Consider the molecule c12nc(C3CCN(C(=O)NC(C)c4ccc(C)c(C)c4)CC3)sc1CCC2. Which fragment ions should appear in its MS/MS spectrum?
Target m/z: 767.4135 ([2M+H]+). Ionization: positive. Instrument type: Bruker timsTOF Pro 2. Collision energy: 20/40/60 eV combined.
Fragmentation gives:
strong (>30%): 133.1017 [C10H13+] 235.0907 [C12H15N2OS+] 252.1169 [C12H18N3OS+] 384.2098 [C22H30N3OS+]
Collision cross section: 276.6
